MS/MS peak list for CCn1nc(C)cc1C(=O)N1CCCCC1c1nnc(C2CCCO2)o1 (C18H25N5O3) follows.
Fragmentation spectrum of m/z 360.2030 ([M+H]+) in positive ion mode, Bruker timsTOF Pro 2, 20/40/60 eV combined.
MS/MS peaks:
HIGH: 109.040 [C5H5N2O+], 137.072 [C7H9N2O+], 220.145 [C12H18N3O+]. MID: 360.204 [C18H26N5O3+]. LOW: 277.130.
CCS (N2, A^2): 190.2
